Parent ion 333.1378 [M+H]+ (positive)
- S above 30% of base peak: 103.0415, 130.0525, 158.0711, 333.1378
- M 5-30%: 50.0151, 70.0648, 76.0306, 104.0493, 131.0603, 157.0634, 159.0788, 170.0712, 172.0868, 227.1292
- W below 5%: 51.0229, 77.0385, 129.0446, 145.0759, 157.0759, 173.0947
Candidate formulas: C12H25FO7S (+0.1 ppm), C16H20N4O2S (-0.5 ppm), C24H16N2 (-2.5 ppm), C13H18F2N4O4 (+2.7 ppm); 32 CHNOPSFCl formulas within 5 ppm. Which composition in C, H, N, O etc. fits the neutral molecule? C16H20N4O2S. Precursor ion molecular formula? C16H21N4O2S+. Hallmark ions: 77.0385 = phenyl, 70.0648 = pyrrolinium (proline/pyrrolidine immonium). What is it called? N-methyl-N-[1-(quinazolin-4-yl)pyrrolidin-3-yl]cyclopropanesulfonamide. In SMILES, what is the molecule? CN(C1CCN(c2ncnc3ccccc23)C1)S(=O)(=O)C1CC1. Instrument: Orbitrap ID-X, MSn scans merged into one pseudo-MS2. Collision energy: stepped or merged NCE 20/40/45/60.
